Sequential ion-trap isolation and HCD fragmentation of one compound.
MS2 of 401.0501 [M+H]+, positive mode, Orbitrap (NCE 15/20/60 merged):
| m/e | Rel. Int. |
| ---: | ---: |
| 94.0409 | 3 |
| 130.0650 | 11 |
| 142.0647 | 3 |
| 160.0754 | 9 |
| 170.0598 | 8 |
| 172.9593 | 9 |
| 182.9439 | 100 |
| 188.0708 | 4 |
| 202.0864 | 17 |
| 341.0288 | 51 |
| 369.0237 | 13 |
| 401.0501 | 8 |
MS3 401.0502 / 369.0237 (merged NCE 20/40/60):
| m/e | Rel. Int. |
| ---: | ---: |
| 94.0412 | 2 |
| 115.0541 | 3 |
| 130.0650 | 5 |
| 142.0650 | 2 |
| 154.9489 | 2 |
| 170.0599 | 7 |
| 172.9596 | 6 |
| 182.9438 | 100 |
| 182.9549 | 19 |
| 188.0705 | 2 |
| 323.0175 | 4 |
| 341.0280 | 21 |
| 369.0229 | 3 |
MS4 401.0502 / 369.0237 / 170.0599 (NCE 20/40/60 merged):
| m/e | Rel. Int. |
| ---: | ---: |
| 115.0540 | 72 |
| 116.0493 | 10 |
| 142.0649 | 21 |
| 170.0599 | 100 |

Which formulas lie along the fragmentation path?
C19H18BrN2O3+, minus CH4O gives C18H14BrN2O2+, minus C7H6BrNO gives C11H8NO+
1. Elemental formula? C19H17BrN2O3
2. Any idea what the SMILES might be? COC(=O)C(Cc1c[nH]c2ccccc12)NC(=O)c1ccc(Br)cc1
